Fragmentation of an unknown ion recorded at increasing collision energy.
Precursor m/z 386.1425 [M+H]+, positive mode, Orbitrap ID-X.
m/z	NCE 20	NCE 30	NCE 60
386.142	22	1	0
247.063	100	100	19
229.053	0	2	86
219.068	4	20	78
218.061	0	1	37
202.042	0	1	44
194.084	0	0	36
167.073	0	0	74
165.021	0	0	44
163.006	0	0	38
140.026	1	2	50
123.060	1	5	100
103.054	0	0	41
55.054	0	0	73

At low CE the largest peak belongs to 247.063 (C13H12ClN2O+); by high CE, 123.060 (C8H8F+) is largest.
{"formula": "C21H21ClFN3O", "smiles": "N#Cc1cc(Cl)ccc1N1CCC(C(=O)NCCc2ccccc2F)CC1"}
